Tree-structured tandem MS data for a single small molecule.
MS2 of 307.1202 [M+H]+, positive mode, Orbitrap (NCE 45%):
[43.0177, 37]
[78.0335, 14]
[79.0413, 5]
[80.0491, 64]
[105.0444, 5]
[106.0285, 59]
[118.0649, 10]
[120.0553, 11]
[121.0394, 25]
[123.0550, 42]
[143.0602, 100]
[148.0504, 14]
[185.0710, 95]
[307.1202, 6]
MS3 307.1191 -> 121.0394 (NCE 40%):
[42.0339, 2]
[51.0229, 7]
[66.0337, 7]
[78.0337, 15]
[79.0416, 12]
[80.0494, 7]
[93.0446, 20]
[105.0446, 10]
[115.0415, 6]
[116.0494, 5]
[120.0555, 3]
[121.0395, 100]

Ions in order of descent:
C17H15N4O2+ -(C11H10N2O)-> C6H5N2O+
Formula: C17H14N4O2
Smiles: CC(=O)c1ccc2[nH]cc(C=NNC(=O)c3ccncc3)c2c1
